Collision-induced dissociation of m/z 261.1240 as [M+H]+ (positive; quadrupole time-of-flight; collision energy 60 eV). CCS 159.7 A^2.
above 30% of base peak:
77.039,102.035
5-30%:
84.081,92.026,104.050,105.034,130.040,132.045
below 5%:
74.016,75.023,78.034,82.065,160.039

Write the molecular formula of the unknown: C14H16N2O3
Top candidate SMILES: O=C(Cc1noc2ccccc12)N1CCC(O)CC1
